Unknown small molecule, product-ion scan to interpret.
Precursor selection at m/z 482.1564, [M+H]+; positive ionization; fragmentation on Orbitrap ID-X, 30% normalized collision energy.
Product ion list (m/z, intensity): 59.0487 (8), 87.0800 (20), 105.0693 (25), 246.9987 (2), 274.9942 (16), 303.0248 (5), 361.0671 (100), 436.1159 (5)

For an [M+H]+ ion, the uncharged species has mass 482.1564 - 1.0073 = 481.1491 Da.
Formula: C25H27N3O3S2, -0.5 ppm, RDBE 14 (one of 159 candidates at 5 ppm).
Diagnostic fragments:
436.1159 C23H22N3O2S2+, loss of ethanol (C2H6O)
361.0671 C17H17N2O3S2+, loss of C8H11N
303.0248 C14H11N2O2S2+, loss of C11H17NO
274.9942 C12H7N2O2S2+, loss of C13H21NO
105.0693 C8H9+, loss of C17H19N3O3S2
87.0800 C5H11O+, loss of C20H17N3O2S2
59.0487 C3H7O+, loss of C22H21N3O2S2
Everything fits CCOCCCn1c(SCC(=O)NCc2ccc(C)cc2)nc2c(sc3ccccc32)c1=O, a C25H27N3O3S2 molecule.
Some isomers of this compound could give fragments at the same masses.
